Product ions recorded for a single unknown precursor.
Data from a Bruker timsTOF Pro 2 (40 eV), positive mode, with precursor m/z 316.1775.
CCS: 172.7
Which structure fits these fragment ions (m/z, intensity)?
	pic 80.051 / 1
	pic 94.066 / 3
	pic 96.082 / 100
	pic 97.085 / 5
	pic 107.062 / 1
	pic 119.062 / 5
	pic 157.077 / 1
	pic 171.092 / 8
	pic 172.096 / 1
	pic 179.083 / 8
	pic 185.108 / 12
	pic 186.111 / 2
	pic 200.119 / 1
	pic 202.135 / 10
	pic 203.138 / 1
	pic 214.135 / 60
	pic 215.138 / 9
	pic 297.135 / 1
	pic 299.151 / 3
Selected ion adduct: [M+H]+. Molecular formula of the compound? C16H21N5O2. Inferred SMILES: NC(=O)NC(=O)CCN1CCC(c2nc3ccccc3[nH]2)CC1.
